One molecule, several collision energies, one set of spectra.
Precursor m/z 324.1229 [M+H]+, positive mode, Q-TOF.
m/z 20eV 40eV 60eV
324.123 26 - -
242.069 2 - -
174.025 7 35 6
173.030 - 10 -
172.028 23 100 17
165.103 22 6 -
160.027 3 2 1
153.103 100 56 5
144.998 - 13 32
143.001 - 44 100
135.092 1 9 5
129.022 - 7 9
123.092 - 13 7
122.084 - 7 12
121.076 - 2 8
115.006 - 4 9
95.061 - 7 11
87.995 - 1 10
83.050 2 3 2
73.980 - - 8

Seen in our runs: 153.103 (C8H13N2O+) tops the low-energy scan, 143.001 (C5H4ClN2O+) tops the high-energy scan.
Fragments	172.028 C6H7ClN3O+, 165.103 C9H13N2O+, 153.103 C8H13N2O+, 143.001 C5H4ClN2O+, 123.092 C7H11N2+, 122.084 C7H10N2+, 95.061 C5H7N2+
Formula	C14H18ClN5O2
Smiles	O(C)c1ncc(Cl)c(NCC2CCOC2c2ccnn2C)n1
